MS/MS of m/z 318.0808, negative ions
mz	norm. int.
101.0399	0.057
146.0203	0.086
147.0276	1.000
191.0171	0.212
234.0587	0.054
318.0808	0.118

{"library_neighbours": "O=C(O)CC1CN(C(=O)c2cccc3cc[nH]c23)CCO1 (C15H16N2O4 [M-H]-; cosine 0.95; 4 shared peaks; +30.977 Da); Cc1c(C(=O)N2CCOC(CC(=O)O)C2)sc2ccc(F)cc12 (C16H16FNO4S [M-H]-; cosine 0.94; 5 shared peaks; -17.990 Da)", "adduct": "[M-H]-", "candidate_formulas": "C14H11F2N5O2 (0.0 ppm), C16H17NO4S (+0.8 ppm), C13H15F2NO6 (+4.2 ppm), C10H19F2NO6S (-6.4 ppm); 57 CHNOPSFCl formulas within 10 ppm", "formula": "C16H17NO4S", "fragments": "234.0587 C12H12NO2S-, 147.0276 C9H7S-, 146.0203 C9H6S-", "groups": "carboxylic acid, amide, benzene ring, morpholine, thiophene", "smiles": "Cc1c(C(=O)N2CCOC(CC(=O)O)C2)sc2ccccc12", "instrument": "Bruker timsTOF Pro 2", "collision_energy": "stepped 20/40/60 eV", "ccs": "177.4"}
